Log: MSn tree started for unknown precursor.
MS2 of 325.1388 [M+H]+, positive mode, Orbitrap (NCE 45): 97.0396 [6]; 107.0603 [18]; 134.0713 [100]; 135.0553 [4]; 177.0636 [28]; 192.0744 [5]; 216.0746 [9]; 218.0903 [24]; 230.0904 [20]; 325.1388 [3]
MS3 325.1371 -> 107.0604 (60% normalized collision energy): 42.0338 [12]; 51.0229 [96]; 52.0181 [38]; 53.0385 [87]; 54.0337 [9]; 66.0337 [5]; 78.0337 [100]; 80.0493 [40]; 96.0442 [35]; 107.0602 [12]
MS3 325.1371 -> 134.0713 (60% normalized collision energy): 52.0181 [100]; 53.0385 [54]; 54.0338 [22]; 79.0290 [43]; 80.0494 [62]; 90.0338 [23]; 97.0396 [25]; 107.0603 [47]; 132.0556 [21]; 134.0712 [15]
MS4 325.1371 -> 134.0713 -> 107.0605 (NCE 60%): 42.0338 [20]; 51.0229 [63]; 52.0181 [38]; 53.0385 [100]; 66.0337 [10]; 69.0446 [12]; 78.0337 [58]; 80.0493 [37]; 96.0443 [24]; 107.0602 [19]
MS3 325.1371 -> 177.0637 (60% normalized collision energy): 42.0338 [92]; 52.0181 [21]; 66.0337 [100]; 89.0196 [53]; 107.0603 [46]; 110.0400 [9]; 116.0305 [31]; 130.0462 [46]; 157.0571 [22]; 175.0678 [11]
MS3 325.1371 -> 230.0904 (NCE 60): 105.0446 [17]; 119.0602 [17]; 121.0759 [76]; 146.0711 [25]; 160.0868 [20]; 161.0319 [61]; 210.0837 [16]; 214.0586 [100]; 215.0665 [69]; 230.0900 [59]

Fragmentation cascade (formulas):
C14H16F3N6+ -(C8H9F3N4)-> C6H7N2+
C14H16F3N6+ -(C7H8F3N3)-> C7H8N3+ -(CHN)-> C6H7N2+
C14H16F3N6+ -(C4H5N3)-> C10H11F3N3+
What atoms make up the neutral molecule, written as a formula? C14H15F3N6. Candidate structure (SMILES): Cc1nc(N(C)C2CN(c3cnccn3)C2)cc(C(F)(F)F)n1.
